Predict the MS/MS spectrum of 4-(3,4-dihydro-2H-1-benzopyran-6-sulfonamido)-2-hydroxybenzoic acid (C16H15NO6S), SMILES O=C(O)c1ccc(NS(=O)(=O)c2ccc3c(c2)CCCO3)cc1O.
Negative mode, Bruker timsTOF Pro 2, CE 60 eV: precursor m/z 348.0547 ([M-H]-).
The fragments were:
ProductMz:
63.9616,80.0267,107.0376,121.0297,132.0576,133.0666,151.0280,168.9970,184.9907,197.0280
I:
3,12,100,3,6,21,7,2,4,12
ann:
O2S-,-,C6H5NO-,C7H5O2-,C9H8O-,C9H9O-,C7H5NO3-,C7H5O3S-,C7H5O4S-,C9H9O3S-
